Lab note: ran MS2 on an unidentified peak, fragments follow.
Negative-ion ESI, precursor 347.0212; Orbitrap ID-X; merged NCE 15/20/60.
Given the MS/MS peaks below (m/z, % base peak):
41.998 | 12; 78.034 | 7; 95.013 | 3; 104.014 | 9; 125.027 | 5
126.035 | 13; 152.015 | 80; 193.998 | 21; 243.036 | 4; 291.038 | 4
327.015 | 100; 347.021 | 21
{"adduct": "[M-H]-", "neutral_losses": "FH (hydrogen fluoride) to 327.015", "formula": "C14H9ClF4N2O2", "smiles": "O=C(Nc1ccc(Cl)c(C(F)(F)F)c1)Nc1ccc(O)cc1F"}
